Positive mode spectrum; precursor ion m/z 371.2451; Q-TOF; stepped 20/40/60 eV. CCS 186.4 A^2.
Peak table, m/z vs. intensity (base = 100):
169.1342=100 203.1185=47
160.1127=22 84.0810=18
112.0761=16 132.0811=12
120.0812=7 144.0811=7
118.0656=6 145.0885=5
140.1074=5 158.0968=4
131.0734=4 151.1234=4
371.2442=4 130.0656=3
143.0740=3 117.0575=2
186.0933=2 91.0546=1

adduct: [M+H]+
formula: C21H30N4O2
groups: amide, aniline nitrogen, urea, benzene ring, piperidine
name: N3-cyclopropyl-N1-[(1-methyl-1,2,3,4-tetrahydroquinolin-4-yl)methyl]piperidine-1,3-dicarboxamide
smiles: CN1CCC(CNC(=O)N2CCCC(C(=O)NC3CC3)C2)c2ccccc21
